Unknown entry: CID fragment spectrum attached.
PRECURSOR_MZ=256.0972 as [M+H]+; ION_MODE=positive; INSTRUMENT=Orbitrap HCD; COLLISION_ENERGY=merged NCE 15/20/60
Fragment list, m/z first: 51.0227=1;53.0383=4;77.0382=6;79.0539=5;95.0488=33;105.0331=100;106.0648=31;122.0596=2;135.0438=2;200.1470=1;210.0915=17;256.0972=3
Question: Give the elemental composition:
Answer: C15H13NO3
Question: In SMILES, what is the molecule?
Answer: O=C(NC(C(=O)O)c1ccccc1)c1ccccc1
